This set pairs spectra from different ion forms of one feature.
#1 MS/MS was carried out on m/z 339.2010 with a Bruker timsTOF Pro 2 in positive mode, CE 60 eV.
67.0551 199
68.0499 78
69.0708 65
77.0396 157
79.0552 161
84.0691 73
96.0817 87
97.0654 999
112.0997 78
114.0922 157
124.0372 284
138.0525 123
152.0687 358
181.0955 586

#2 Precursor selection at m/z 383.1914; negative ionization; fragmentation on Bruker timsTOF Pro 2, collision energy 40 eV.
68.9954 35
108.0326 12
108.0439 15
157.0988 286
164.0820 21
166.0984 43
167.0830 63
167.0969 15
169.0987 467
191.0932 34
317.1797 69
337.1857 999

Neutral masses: 338.1937 from 339.2010 as [M+H]+; 338.1932 from 383.1914 as [M+HCOO]-.
formula	C14H25F3N4O2
fragments	from the [M+HCOO]- precursor, 337.1857 C14H24F3N4O2-; 317.1797 C14H23F2N4O2-; 169.0987 C8H13N2O2-; 166.0984 C8H12N3O-; 157.0988 C7H13N2O2-
smiles	NC(C(=O)NCC(N1CCNCC1)C(F)(F)F)C1CCOCC1
